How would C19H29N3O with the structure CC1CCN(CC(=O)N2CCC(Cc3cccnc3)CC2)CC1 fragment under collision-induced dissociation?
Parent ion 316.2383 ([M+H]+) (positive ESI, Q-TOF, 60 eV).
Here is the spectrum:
69.071 <10> = C5H9+; 70.066 <32> = C4H8N+; 112.113 <100> = C7H14N+
Collision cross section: 185.8
